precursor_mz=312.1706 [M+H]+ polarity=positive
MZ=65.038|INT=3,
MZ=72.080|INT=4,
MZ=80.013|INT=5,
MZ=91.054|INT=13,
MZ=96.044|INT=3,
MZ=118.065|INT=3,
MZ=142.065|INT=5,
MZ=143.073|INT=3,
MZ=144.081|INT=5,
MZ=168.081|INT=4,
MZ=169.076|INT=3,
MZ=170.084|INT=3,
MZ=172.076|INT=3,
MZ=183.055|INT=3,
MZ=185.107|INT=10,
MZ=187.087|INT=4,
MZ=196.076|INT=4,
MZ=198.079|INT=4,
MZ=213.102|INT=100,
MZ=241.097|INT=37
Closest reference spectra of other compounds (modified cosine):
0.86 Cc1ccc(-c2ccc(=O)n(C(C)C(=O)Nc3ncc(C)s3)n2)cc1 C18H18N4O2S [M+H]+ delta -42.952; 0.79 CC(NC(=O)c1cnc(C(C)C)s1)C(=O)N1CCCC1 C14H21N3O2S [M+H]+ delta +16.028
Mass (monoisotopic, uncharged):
311.1634
Formula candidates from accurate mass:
C18H21N3O2 (-0.2 ppm), C10H25N5O4S (+1.9 ppm), C15H22FN3O3 (-3.8 ppm); 13 CHNOPSFCl formulas within 5 ppm
Candidate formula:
C18H21N3O2
Peak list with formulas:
241.097 C14H13N2O2+; 213.102 C13H13N2O+; 185.107 C12H13N2+; 91.054 C7H7+; 80.013 C4H2NO+
Structural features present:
amide, benzene ring, pyrrolidine
Suggested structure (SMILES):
Cc1ccc(-c2ccc(=O)n(C(C)C(=O)N3CCCC3)n2)cc1
Which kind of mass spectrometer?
Orbitrap ID-X, MSn scans merged into one pseudo-MS2
CE:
stepped or merged NCE 15/20/40/60
